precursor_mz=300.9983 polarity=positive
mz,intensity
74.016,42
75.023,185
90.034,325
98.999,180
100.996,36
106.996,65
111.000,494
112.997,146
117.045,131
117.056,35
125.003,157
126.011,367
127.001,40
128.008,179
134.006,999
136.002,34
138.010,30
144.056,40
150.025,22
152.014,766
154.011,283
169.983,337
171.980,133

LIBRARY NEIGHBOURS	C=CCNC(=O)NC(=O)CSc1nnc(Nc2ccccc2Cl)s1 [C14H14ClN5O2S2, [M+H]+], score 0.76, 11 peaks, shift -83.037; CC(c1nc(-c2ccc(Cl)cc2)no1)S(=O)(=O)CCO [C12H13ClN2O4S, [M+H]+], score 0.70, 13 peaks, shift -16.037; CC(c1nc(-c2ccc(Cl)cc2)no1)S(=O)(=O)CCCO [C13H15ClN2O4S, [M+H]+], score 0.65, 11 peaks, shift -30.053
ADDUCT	[M+H]+
FORMULA	C10H9ClN4OS2
FRAGMENTS	126.011 C6H5ClN+, 111.000 C6H4Cl+, 90.034 C6H4N+, 75.023 C6H3+, 74.016 C6H2+
SMILES	NC(=O)CSc1nnc(Nc2ccccc2Cl)s1
INSTRUMENT	Bruker timsTOF Pro 2
COLLISION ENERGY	60 eV
CCS	162.4
